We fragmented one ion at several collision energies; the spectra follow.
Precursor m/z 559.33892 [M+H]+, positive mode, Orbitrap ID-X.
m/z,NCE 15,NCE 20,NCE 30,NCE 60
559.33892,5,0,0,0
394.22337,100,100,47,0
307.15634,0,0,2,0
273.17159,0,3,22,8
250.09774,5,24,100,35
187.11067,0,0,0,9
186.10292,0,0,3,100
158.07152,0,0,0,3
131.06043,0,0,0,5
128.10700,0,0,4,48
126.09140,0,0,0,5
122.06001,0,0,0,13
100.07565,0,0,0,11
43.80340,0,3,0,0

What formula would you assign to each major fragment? 394.22337 C22H28N5O2+; 273.17159 C15H21N4O+; 250.09774 C15H12N3O+; 128.10700 C7H14NO+; 122.06001 C7H8NO+; 100.07565 C5H10NO+
State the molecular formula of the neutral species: C32H42N6O3
What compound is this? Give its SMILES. C(c1nc(C)ccc1O)n1c(NCCCN2CCOCC2)nc2ccc(CNc3cc(C)ccc3CCCO)cc21
